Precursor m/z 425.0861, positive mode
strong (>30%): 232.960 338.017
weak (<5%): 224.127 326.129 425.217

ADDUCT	[M+H]+
FORMULA	C22H21BrN2O2
GROUPS	amide, tertiary amine, benzene ring, morpholine, aryl bromide
SMILES	C1CN(Cc2ccc(NC(=O)c3cccc4c(Br)cccc34)cc2)CCO1
INSTRUMENT	Orbitrap ID-X
COLLISION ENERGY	NCE 20
